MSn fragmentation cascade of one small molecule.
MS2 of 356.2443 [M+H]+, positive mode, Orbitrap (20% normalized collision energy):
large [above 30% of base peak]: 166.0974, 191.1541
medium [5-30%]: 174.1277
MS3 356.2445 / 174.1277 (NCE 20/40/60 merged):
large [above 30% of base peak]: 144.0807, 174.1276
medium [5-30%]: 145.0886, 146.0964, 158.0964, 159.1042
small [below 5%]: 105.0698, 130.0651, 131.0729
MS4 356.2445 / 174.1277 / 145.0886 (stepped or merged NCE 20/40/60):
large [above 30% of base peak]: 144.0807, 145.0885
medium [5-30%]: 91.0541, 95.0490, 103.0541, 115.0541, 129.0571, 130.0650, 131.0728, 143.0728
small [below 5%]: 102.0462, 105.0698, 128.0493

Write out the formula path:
C20H30N5O+, minus C8H14N4O gives C12H16N+, minus C2H5 gives C10H11N+
Q: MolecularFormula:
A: C20H29N5O
Q: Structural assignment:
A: CCCc1cc(NC(=O)N2Cc3ccccc3N(C)CC2CC)n(C)n1
